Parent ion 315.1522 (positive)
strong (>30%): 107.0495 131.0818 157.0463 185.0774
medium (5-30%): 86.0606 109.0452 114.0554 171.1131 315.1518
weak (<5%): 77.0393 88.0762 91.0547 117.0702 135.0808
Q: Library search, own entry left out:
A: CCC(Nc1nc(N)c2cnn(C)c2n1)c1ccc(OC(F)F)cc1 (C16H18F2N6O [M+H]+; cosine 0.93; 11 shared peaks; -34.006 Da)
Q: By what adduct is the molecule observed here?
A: [M+H]+
Q: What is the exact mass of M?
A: 314.1442
Q: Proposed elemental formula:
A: C15H20F2N2O3
Q: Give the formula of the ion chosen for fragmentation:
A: C15H21F2N2O3+
Q: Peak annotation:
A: 185.0774 C10H11F2O+; 157.0463 C8H7F2O+; 107.0495 C7H7O+
Q: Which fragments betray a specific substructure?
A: 91.0547 = benzyl/tropylium
Q: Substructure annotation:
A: urea, benzene ring
Q: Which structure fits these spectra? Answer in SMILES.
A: CCC(NC(=O)N1CCCCO1)c1ccc(OC(F)F)cc1
Q: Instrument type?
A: Bruker timsTOF Pro 2
Q: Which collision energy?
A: 20/40/60 eV combined
Q: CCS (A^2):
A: 172.4
